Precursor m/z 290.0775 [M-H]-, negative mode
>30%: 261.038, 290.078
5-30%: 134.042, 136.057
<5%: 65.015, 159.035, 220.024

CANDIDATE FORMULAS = C8H14ClN7O3 (+0.4 ppm), C14H14FN3OS (+2.1 ppm), C12H16F2NO3P (+4.1 ppm), C8H16F3N3O3S (-5.7 ppm), C10H14FN3O6 (-6.5 ppm); 40 CHNOPSFCl formulas within 10 ppm
FORMULA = C14H14FN3OS
PRECURSOR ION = C14H13FN3OS-
FRAGMENTS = 261.038 C12H8FN3OS-, 136.057 C8H7FN-, 134.042 C8H5FN-
NAME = N-ethyl-4-(4-fluoro-2,3-dihydro-1H-indole-1-carbonyl)-1,3-thiazol-2-amine
SMILES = CCNc1nc(C(=O)N2CCc3c(F)cccc32)cs1
INSTRUMENT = Bruker timsTOF Pro 2
COLLISION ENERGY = stepped 20/40/60 eV
CCS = 167.6
